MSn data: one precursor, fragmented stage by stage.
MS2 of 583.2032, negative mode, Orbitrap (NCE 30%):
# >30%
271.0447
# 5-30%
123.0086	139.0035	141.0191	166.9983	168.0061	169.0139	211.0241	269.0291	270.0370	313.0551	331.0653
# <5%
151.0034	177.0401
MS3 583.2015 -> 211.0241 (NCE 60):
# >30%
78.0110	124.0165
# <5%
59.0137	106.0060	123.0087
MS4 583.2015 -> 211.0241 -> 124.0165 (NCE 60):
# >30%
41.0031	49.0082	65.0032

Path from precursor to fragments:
C27H35O14- -(C18H28O8)-> C9H7O6- -(C3H3O3)-> C6H4O3-
{"adduct": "[M-H]-", "formula": "C27H36O14", "smiles": "CC(C)(O)C=C1C(=O)C(C)(C)C(=O)C(C)(C)C1(O)OC1OC(COC(=O)c2cc(O)c(O)c(O)c2)C(O)C(O)C1O"}
